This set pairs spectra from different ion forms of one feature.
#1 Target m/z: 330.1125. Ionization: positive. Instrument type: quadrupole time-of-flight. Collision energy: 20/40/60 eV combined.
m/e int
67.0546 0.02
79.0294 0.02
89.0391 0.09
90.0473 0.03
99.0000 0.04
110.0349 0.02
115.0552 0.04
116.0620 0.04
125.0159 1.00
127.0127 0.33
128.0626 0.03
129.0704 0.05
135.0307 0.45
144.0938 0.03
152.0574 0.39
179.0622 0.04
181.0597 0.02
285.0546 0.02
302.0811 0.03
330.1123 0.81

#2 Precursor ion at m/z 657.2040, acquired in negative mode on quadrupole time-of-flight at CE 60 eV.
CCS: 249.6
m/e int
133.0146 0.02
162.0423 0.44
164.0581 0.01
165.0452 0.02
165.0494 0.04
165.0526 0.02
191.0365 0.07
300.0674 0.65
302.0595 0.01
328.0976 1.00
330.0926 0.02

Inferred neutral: 329.1052 from 330.1125 as [M+H]+; 329.1056 from 657.2040 as [2M-H]-
formula: C16H16ClN5O
fragments: from the [M+H]+ precursor, 152.0574 C5H6N5O+, 135.0307 C5H3N4O+, 129.0704 C10H9+, 125.0159 C7H6Cl+, 89.0391 C7H5+
smiles: O=c1nc(NCC2(c3cccc(Cl)c3)CCC2)[nH]c2[nH]ncc12
